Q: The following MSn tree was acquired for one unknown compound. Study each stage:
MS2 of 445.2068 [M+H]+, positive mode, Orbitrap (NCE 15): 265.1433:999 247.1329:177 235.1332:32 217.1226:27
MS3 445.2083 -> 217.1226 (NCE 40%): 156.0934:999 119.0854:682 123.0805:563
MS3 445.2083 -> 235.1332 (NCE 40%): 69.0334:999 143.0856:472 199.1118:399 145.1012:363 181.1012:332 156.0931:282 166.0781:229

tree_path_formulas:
C21H33O10+ -(C7H16O8)-> C14H17O2+
C21H33O10+ -(C7H14O7)-> C14H19O3+
Formula	C21H32O10
Smiles	CC(C=CC1(O)C2(C)COC1(C)CC(OC1OC(CO)C(O)C(O)C1O)C2)=CC(=O)O
Reported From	Juniperus phoenicea
